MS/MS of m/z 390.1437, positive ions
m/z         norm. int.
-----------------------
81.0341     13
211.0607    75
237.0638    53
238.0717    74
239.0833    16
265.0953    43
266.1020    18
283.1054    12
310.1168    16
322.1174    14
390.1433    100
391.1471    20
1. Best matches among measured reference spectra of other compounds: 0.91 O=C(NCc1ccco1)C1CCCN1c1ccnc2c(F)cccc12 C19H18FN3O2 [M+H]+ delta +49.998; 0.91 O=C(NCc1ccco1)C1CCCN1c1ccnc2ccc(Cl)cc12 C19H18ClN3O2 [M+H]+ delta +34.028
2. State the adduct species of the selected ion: [M+H]+
3. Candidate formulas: C18H23F3NO3P (-0.9 ppm), C20H18F3N3O2 (+3.4 ppm), C15H33ClNO2PS2 (-3.8 ppm), C15H27ClF2NO4P (+7.7 ppm); 117 CHNOPSFCl formulas within 10 ppm
4. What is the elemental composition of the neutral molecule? C20H18F3N3O2
5. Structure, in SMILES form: O=C(NCc1ccco1)C1CCCN1c1ccnc2cc(C(F)(F)F)ccc12
6. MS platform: Bruker timsTOF Pro 2
7. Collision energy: 40 eV
